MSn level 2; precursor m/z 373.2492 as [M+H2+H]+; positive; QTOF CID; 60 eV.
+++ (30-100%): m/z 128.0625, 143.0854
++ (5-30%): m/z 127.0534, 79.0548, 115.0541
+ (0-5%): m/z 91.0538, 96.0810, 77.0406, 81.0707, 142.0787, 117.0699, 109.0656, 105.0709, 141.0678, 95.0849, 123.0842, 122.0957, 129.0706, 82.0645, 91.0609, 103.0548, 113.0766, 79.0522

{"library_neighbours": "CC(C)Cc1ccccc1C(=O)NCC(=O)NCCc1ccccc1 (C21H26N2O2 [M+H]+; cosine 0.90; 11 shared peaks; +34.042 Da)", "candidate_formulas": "C22H30N2O3 (+1.7 ppm), C19H34ClF3O (+3.4 ppm), C18H36ClFO4 (-6.3 ppm); 43 CHNOPSFCl formulas within 10 ppm", "formula": "C22H30N2O3", "precursor_ion": "C22H33N2O3+", "diagnostic_ions": "91.0538 = benzyl/tropylium, 77.0406 = phenyl", "smiles": "c1ccc2c(c1)C1C(CC2)C1NC(=O)NC1CC(OCC)C12CCOCC2"}
